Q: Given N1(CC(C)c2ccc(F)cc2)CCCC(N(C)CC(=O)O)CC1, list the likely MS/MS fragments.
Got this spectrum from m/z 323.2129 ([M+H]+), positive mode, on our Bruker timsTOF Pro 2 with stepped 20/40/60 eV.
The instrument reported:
# M/Z;int;label
323.2136;0.41;C18H28FN2O2+
234.1656;0.67;C15H21FN+
206.1345;0.05;C13H17FN+
142.0867;0.06;C7H12NO2+
137.0766;0.14;C9H10F+
109.0453;1.00;C7H6F+
98.0970;0.05;C6H12N+
83.0297;0.04;
Ion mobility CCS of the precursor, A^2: 175.1
